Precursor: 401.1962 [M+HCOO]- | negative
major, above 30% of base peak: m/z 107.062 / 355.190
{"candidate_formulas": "C12H30Cl2N8 (+2.7 ppm), C10H26ClFN10O (+4.6 ppm), C18H24N6O2 (+5.4 ppm), C23H24N4 (-5.9 ppm); 47 CHNOPSFCl formulas within 10 ppm", "formula": "C18H24N6O2", "precursor_ion": "C19H25N6O4-", "fragments": "355.190 C18H23N6O2-, 107.062 C6H7N2-", "groups": "urea, pyridine, piperidine", "name": "3-[1-(4-ethyl-3-oxo-3,4-dihydropyrazin-2-yl)piperidin-4-yl]-1-(2-methylpyridin-4-yl)urea", "smiles": "CCn1ccnc(N2CCC(NC(=O)Nc3ccnc(C)c3)CC2)c1=O", "instrument": "Bruker timsTOF Pro 2", "collision_energy": "20/40/60 eV combined", "ccs": "208.2"}
